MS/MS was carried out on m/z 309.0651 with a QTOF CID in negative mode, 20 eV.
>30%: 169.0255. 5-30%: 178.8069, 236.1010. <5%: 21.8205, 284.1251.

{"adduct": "[M-H]-", "neutral_mass": "310.0720", "candidate_formulas": "C14H15ClN2O4 (+1.1 ppm), C12H20ClFN2S2 (-5.4 ppm), C12H11F5N2O2 (-5.5 ppm), C14H18Cl2F2O (+6.8 ppm), C14H16Cl2N4 (-9.1 ppm); 66 CHNOPSFCl formulas within 10 ppm", "formula": "C14H15ClN2O4", "fragments": "169.0255 C6H5N2O4-", "smiles": "O=C(CN1CCOCC1=O)NC1COc2ccc(Cl)cc21"}
